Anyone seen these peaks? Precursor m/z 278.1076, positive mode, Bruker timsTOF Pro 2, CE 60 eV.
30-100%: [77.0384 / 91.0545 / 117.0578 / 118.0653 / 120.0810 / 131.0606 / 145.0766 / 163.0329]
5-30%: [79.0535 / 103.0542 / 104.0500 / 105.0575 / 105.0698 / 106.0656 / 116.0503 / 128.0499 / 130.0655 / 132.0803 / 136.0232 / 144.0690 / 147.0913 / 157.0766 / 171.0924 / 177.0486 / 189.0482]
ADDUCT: [M+H]+
NEUTRAL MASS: 277.0997
PRECURSOR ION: C12H16N5OS+
FRAGMENTS: 103.0542 C8H7+; 91.0545 C7H7+; 77.0384 C6H5+
DIAGNOSTIC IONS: 77.0384 = phenyl
FORMULA: C12H15N5OS
RDBE: 8
GROUPS: amide, thioether, benzene ring
SMILES: Cc1ccc(-n2nnnc2SC(C)C(N)=O)c(C)c1
